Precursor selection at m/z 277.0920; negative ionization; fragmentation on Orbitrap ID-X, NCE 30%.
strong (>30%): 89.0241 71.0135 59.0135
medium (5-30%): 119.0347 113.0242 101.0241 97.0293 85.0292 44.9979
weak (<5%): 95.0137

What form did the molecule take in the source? [M-H]-. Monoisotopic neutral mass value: 278.1002. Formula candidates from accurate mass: C10H13F3N4O2 (+0.8 ppm), C11H18O8 (-3.2 ppm), C5H14ClF3N8 (+3.9 ppm), C14H21Cl2F (-4.2 ppm); 13 CHNOPSFCl formulas within 5 ppm. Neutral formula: C11H18O8. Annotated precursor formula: C11H17O8-. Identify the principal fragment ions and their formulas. 113.0242 C5H5O3-, 101.0241 C4H5O3-, 89.0241 C3H5O3-, 71.0135 C3H3O2-, 59.0135 C2H3O2-. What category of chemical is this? Saccharolipids. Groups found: carboxylic acid, alcohol, glycoside. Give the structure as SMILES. C=C(CCOC1OC(CO)C(O)C(O)C1O)C(=O)O. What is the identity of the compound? Securiterpenoside.
